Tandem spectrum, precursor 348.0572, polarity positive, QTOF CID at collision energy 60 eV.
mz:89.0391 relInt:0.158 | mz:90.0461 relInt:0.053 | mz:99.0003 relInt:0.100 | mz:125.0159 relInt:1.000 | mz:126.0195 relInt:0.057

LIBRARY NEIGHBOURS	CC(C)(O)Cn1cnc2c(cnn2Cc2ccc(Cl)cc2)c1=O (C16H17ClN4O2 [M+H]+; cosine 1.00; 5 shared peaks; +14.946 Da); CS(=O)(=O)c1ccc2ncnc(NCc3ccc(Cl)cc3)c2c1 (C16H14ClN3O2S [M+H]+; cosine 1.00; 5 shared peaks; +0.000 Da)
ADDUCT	[M+H]+
NEUTRAL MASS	347.0495
FORMULA	C16H14ClN3O2S
FRAGMENTS	125.0159 C7H6Cl+, 89.0391 C7H5+
SMILES	CS(=O)(=O)c1ccc2ncnc(NCc3ccccc3Cl)c2c1
